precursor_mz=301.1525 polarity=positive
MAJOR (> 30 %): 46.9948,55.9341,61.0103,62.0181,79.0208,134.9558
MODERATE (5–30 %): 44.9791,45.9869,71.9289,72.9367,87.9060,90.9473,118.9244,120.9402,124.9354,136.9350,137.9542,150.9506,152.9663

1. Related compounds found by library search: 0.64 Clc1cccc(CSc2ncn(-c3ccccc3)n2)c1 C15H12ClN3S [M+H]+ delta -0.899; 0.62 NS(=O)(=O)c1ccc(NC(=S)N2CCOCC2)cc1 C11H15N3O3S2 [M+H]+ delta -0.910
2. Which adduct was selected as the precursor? [M+Na]+
3. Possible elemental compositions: C15H22N2O3 (+0.9 ppm), C12H23FN2O4 (-3.3 ppm), C10H23ClN6O (+3.9 ppm); 6 CHNOPSFCl formulas within 5 ppm
4. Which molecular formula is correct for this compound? C15H22N2O3
5. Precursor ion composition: C15H22N2NaO3+
6. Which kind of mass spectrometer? Orbitrap ID-X
7. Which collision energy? 60% (normalized)
